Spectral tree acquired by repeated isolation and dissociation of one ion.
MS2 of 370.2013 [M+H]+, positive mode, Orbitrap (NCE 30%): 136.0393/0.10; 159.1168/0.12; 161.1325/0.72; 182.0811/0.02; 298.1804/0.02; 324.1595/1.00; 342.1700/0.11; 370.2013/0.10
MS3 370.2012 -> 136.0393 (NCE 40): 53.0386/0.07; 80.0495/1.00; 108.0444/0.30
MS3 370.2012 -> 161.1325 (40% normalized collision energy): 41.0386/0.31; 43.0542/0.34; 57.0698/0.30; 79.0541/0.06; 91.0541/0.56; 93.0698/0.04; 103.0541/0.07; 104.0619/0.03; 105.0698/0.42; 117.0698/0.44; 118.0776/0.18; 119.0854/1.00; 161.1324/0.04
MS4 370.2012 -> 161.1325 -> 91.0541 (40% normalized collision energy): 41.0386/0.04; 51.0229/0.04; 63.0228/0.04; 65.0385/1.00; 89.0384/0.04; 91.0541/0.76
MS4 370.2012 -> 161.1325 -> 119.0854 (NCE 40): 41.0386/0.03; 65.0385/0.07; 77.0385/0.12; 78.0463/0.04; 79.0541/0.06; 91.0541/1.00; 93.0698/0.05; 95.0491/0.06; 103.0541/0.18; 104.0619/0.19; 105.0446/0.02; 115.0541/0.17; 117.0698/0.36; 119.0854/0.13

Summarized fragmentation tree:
C22H28NO4+ -(C15H22O2)-> C7H6NO2+
C22H28NO4+ -(C10H11NO4)-> C12H17+ -(C5H10)-> C7H7+
C22H28NO4+ -(C10H11NO4)-> C12H17+ -(C3H6)-> C9H11+
So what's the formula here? C22H27NO4. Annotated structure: CCOC(=O)c1cc(NC(=O)C(C)c2ccc(CC(C)C)cc2)ccc1O.
